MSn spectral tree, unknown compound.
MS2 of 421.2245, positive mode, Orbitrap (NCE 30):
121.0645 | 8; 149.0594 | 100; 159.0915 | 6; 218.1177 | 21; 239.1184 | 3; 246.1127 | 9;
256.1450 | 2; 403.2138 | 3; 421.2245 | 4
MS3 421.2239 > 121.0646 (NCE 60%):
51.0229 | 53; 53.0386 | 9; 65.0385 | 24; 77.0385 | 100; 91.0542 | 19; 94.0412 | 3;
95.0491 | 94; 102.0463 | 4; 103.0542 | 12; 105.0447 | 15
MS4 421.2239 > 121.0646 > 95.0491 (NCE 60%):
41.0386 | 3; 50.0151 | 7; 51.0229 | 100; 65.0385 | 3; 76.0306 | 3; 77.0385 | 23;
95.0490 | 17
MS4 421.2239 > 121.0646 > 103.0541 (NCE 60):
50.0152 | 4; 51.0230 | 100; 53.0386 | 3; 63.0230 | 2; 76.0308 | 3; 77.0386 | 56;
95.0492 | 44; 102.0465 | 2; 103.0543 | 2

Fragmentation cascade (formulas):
C24H29N4O3+ -(C16H20N4O2)-> C8H9O+ -(C2H2)-> C6H7O+
C24H29N4O3+ -(C16H20N4O2)-> C8H9O+ -(H2O)-> C8H7+
1. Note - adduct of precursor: [M+H]+
2. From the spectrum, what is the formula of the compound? C24H28N4O3
3. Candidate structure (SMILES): CCOc1ccccc1C(=O)N1CCCC1C(=O)NCc1nc2ccccc2n1CC
